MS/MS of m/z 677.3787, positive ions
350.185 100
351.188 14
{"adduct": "[2M+Na]+", "neutral_mass": "327.1947", "formula": "C19H25N3O2", "precursor_ion": "C38H50N6NaO4+", "instrument": "Bruker timsTOF Pro 2", "collision_energy": "20/40/60 eV combined", "ccs": "258.4"}
